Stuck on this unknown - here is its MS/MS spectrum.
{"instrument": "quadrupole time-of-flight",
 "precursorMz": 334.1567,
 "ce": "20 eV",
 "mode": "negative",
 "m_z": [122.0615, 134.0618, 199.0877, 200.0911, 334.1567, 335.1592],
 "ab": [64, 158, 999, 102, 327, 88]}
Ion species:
[M-H]-
Neutral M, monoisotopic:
335.1634
Best-matching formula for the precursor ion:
C20H20N3O2-
Give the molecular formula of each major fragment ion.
199.0877 C12H11N2O-; 134.0618 C8H8NO-; 122.0615 C7H8NO-
Determine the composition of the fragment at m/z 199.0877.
C12H11N2O-
How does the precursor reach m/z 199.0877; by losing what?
C8H9NO
Elemental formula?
C20H21N3O2
How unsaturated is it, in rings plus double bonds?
12
What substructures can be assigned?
amide; benzene ring; pyridine; indole
Structure, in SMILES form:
C=CCn1cc(C(=O)NCc2c(C)cc(C)[nH]c2=O)c2ccccc21
